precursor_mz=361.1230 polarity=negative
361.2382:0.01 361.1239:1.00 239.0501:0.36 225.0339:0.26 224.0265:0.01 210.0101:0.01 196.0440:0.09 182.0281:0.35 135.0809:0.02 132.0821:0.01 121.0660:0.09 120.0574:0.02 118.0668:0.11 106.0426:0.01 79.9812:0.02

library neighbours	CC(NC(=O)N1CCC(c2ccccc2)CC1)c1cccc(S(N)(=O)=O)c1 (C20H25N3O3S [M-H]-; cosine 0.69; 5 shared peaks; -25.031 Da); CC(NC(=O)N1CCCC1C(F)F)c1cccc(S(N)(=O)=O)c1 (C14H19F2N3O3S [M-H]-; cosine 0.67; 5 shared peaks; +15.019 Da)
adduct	[M-H]-
candidate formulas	C18H22N2O4S (+0.7 ppm), C17H20FN4O2P (-1.4 ppm), C18H20ClFN4O (-1.9 ppm), C9H27N6O3PS2 (-5.8 ppm); 102 CHNOPSFCl formulas within 10 ppm
formula	C18H22N2O4S
fragments	225.0339 C9H9N2O3S-; 196.0440 C9H10NO2S-; 182.0281 C8H8NO2S-; 121.0660 C8H9O-; 118.0668 C8H8N-
smiles	COc1cc(CC(=O)NC(C)c2cccc(S(N)(=O)=O)c2)ccc1C
instrument	Bruker timsTOF Pro 2
collision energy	20/40/60 eV combined
ccs	185.1
